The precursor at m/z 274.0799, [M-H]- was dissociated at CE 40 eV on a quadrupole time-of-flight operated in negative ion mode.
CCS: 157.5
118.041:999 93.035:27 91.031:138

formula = C14H11F2N3O
groups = nitrile; benzene ring; pyridine
smiles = n1cc(C#N)ccc1NCc1ccccc1OC(F)F
